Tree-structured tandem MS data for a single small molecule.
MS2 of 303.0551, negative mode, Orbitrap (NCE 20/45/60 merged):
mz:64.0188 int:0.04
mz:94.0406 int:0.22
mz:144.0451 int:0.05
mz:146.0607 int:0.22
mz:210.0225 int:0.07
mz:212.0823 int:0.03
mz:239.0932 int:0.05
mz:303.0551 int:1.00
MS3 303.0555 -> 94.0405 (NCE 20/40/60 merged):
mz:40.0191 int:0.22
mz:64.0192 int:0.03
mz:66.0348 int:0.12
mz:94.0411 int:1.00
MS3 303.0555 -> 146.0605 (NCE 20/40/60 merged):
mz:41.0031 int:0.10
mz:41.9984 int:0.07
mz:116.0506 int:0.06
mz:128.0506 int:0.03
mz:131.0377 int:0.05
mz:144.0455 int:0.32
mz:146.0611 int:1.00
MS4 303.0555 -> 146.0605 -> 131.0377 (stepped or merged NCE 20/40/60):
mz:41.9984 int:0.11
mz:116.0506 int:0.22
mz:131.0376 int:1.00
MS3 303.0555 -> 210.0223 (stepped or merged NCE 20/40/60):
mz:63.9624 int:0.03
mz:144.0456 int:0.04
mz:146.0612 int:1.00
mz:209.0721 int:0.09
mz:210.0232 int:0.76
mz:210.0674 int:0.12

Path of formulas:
C13H11N4O3S- -(C9H7NO3S)-> C4H4N3-
C13H11N4O3S- -(C4H3N3O2S)-> C9H8NO- -(CH3)-> C8H5NO-
C13H11N4O3S- -(C4H3N3)-> C9H8NO3S-
adduct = [M-H]-
formula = C13H12N4O3S
smiles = O=C1CCc2cc(S(=O)(=O)Nc3cccnn3)ccc2N1
